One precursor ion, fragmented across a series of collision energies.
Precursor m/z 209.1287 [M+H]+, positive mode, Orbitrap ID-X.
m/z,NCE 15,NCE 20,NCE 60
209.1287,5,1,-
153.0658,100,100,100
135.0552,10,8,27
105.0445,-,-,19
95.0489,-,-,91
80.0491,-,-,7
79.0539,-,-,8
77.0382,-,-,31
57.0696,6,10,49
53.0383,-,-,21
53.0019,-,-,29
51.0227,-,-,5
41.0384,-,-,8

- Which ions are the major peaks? 153.0658 C7H9N2O2+, 135.0552 C7H7N2O+, 105.0445 C6H5N2+, 57.0696 C4H9+
- Which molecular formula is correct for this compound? C11H16N2O2
- Annotation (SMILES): CC(C)(C)n1nc(C(=O)O)cc1C1CC1
